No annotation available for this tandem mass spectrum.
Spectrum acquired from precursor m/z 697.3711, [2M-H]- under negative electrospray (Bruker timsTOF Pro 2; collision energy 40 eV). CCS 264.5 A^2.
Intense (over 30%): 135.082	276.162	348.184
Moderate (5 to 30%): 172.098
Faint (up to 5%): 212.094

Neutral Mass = 349.1889
Precursor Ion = C38H53N2O10-
Formula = C19H27NO5
Smiles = Cc1cc(C)c(OCC(=O)N(CCC(=O)O)C2CCOCC2)c(C)c1
Name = 3-[N-(oxan-4-yl)-2-(2,4,6-trimethylphenoxy)acetamido]propanoic acid
